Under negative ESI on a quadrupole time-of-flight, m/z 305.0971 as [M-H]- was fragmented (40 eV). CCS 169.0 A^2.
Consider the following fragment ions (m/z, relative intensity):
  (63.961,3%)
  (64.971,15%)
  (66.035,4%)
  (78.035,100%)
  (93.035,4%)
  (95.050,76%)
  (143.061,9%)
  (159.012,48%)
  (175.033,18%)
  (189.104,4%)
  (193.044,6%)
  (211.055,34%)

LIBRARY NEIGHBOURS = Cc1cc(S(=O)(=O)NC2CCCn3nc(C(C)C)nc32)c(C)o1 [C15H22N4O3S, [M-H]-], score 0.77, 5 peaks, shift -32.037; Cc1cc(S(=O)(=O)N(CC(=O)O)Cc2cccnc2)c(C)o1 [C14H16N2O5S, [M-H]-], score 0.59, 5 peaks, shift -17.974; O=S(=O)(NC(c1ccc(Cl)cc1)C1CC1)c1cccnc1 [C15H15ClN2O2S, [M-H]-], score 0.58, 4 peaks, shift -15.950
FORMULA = C15H18N2O3S
FRAGMENTS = 211.055 C9H11N2O2S-; 159.012 C6H7O3S-; 95.050 C6H7O-; 78.035 C5H4N-; 64.971 HO2S-
GROUPS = sulfonamide; pyridine; furan
SMILES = Cc1cc(S(=O)(=O)NC(c2cccnc2)C2CC2)c(C)o1
